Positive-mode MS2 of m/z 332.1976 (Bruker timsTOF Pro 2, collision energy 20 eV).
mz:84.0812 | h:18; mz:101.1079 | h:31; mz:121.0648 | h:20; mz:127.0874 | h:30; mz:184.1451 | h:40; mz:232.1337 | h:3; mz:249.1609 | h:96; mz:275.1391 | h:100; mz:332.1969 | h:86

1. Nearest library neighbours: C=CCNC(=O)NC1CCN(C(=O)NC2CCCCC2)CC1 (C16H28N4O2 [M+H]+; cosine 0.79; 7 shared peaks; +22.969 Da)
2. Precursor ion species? [M+H]+
3. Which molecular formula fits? C18H25N3O3
4. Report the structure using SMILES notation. O=C(Cc1ccccc1OC)N1CCC(NC(=O)NCC=C)CC1
